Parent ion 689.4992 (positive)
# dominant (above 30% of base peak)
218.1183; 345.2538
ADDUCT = [2M+H]+
NEUTRAL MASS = 344.2464
FORMULA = C21H32N2O2
SMILES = CC(C)CCN(C(=O)c1ccc(N2CCC(C(C)O)C2)cc1)C1CC1
INSTRUMENT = Bruker timsTOF Pro 2
COLLISION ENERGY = 40 eV
CCS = 279.9
